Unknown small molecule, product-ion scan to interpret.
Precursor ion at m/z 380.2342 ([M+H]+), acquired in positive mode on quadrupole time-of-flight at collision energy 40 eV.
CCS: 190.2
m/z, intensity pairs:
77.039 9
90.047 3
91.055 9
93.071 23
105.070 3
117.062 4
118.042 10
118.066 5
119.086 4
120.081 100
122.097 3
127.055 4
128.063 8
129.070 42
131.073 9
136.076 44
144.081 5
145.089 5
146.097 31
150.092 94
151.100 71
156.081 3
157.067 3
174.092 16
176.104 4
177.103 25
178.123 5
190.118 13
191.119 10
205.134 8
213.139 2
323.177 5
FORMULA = C23H29N3O2
SMILES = COc1c(C)cnc(CN(Cc2ccc(C(=O)NC3CC3)cc2)C2CC2)c1C
